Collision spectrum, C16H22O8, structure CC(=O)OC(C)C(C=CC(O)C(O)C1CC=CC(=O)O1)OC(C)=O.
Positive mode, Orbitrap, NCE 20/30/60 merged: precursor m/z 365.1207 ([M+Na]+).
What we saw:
W, up to 5%: 179.032 [C7H8NaO4+] / 205.086 [C12H13O3+] / 163.075 [C10H11O2+] / 117.070 / 119.047 [C6H8NaO+]. M, 5 to 30%: 149.021 [C6H6NaO3+] / 245.078 [C12H14NaO4+] / 95.049 [C6H7O+] / 67.054 [C5H7+] / 97.064 [C6H9O+]. S, over 30%: 305.100 [C14H18NaO6+] / 365.121 [C16H22NaO8+].
